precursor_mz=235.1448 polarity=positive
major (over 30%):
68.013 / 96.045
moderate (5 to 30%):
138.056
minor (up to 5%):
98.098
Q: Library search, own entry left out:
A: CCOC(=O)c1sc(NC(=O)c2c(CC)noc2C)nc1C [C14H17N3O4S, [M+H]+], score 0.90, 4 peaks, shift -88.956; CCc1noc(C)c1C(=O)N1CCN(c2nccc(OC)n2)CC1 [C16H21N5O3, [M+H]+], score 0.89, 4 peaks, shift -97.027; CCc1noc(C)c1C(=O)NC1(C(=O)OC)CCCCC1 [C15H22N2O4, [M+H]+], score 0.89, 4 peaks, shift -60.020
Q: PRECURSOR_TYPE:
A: [M+H-H2O]+
Q: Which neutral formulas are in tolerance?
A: C13H20N2O3 (+2.8 ppm), C11H22F2N2S (+3.6 ppm), C13H20F4 (-8.0 ppm), C13H23ClF2 (+9.7 ppm); 10 CHNOPSFCl formulas within 10 ppm
Q: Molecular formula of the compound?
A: C13H20N2O3
Q: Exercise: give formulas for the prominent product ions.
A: 138.056 C7H8NO2+, 96.045 C5H6NO+, 68.013 C3H2NO+
Q: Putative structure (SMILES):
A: CCc1noc(C)c1C(=O)N(C)CC1(CO)CC1
Q: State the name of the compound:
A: 3-ethyl-N-{[1-(hydroxymethyl)cyclopropyl]methyl}-N,5-dimethyl-1,2-oxazole-4-carboxamide
Q: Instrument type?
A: Bruker timsTOF Pro 2
Q: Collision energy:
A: 40 eV
Q: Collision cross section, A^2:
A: 152.0
